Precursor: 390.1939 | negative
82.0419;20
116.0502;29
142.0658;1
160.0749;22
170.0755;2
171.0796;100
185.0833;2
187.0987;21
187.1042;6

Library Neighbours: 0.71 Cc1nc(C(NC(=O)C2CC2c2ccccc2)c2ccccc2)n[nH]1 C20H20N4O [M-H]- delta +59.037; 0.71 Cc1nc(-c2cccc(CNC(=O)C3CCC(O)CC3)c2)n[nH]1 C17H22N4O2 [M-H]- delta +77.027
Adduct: [M-H]-
Formula: C22H25N5O2
Rdbe: 13
Groups: amide; benzene ring
Smiles: CC(=O)NC(CC(=O)NC(c1ccccc1)c1n[nH]c(C)n1)c1ccc(C)cc1
Instrument: Bruker timsTOF Pro 2
Collision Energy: 60 eV
Ccs: 199.7
